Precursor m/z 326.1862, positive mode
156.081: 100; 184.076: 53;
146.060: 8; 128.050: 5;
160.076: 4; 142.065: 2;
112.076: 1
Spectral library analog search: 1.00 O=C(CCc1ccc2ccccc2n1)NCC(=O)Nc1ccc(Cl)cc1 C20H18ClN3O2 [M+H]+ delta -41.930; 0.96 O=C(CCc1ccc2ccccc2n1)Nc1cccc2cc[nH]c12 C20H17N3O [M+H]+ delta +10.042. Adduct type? [M+H]+. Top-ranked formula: C19H23N3O2. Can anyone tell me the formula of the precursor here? C19H24N3O2+. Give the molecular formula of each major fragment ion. 184.076 C12H10NO+; 156.081 C11H10N+; 146.060 C9H8NO+; 128.050 C9H6N+. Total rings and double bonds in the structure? 10. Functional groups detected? amide; benzene ring; pyridine; piperidine. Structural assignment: CNC(=O)C1CCN(C(=O)CCc2ccc3ccccc3n2)CC1. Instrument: Orbitrap ID-X. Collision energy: NCE 60.
